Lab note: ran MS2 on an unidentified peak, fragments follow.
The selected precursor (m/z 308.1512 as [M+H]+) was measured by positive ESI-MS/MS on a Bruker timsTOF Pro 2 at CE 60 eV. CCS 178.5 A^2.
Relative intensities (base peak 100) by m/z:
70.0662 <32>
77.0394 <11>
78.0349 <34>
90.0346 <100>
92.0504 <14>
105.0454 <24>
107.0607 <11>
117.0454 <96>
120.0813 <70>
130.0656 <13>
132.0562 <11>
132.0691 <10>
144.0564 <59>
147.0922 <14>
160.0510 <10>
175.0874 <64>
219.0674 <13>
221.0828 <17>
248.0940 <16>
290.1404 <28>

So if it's [M+H]+, the molecule itself is 308.1512 - 1.0073 = 307.1439 Da.
25 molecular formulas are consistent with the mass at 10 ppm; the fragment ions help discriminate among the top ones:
C14H18FN5O2 -1.7 ppm, 93%
C17H17N5O +2.0 ppm, 100%
C15H22N3O2P -3.4 ppm, 97%
C16H22ClN3O -4.0 ppm, 93%
C14H21N5OS -9.0 ppm, 89%
Candidate C17H17N5O preferred (+2.0 ppm, RDBE 12); candidates such as C15H22N3O2P achieve the same coverage only with more heteroatom kinds.
Top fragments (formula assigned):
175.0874 C10H11N2O+, loss of C7H7N3
144.0564 C8H6N3+, loss of C9H12N2O
117.0454 C7H5N2+, loss of C10H13N3O
90.0346 C6H4N+, loss of C11H14N4O
78.0349 C5H4N+, loss of C12H14N4O
With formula C17H17N5O, the structure that explains the spectrum is O=C(Nc1cccc2[nH]cnc12)c1ccc(N2CCCC2)nc1.
